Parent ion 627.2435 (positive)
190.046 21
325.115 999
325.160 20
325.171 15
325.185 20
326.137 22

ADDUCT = [2M+Na]+
FORMULA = C16H18N2O4
FRAGMENTS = 325.115 C16H18N2NaO4+
RDBE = 9
INSTRUMENT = Bruker timsTOF Pro 2
COLLISION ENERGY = 20 eV
CCS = 291.2
